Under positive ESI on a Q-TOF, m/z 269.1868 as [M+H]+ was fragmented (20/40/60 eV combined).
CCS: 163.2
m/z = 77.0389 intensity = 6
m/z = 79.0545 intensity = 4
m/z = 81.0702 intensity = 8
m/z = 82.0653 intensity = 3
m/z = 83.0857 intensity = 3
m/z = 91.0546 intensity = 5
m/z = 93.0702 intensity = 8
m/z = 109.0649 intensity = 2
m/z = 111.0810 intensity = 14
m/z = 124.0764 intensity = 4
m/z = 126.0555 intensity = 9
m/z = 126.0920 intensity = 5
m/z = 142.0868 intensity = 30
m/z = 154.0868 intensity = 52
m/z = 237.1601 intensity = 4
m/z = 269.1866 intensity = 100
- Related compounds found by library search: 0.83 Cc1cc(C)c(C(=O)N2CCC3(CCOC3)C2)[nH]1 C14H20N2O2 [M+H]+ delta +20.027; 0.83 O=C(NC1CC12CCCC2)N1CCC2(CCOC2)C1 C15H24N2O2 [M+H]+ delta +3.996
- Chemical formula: C14H24N2O3
- Interpret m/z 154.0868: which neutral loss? C6H13NO
- Compound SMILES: COCC1CCN(C(=O)N2CCC3(CCOC3)C2)C1
- What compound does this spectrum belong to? 7-[3-(methoxymethyl)pyrrolidine-1-carbonyl]-2-oxa-7-azaspiro[4.4]nonane
